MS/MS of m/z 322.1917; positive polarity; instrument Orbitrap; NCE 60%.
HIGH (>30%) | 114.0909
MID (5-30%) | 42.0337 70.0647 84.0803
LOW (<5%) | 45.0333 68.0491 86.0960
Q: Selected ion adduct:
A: [M+H]+
Q: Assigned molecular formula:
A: C20H23N3O
Q: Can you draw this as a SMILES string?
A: C1COCCN1CCn1c(Cc2ccccc2)nc2ccccc21
